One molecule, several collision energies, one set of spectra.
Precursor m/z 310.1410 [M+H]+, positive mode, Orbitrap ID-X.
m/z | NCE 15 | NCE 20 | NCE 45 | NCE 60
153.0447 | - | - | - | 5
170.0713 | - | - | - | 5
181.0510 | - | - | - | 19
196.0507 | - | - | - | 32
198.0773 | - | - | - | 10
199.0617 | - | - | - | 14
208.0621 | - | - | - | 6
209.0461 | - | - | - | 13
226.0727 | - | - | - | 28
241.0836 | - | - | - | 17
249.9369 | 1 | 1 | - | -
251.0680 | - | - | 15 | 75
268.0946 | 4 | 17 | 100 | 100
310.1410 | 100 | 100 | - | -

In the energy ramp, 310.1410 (C15H16N7O+) starts as the base peak and 268.0946 (C12H10N7O+) ends as it.
1. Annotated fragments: 268.0946 C12H10N7O+, 251.0680 C12H7N6O+
2. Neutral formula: C15H15N7O
3. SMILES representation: CC(C)n1nc(-c2ccc3oc(N)nc3c2)c2c(N)ncnc21
4. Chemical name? Sapanisertib
